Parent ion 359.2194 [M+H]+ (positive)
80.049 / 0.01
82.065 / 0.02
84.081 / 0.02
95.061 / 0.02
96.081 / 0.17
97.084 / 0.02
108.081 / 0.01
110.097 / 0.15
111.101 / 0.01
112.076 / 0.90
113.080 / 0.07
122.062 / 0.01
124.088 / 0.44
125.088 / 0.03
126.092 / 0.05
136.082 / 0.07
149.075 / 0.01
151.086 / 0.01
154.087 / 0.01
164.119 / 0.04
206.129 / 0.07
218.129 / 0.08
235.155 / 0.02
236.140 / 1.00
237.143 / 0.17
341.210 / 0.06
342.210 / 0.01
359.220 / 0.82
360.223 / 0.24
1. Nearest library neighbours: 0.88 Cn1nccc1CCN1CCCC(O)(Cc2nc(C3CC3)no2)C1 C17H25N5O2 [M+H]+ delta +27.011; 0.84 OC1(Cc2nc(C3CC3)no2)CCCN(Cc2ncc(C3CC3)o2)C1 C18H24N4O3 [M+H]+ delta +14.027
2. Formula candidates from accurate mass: C18H26N6O2 (+1.1 ppm), C17H30F4O3 (-2.7 ppm), C22H30O4 (-6.4 ppm), C19H35O2PS (+7.2 ppm); 41 CHNOPSFCl formulas within 10 ppm
3. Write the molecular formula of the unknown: C18H26N6O2
4. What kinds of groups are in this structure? alcohol; tertiary amine; piperidine
5. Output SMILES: OC1(Cc2nc(C3CC3)no2)CCCN(Cc2nnc3n2CCCC3)C1
6. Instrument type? Bruker timsTOF Pro 2
7. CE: stepped 20/40/60 eV
8. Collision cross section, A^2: 185.8
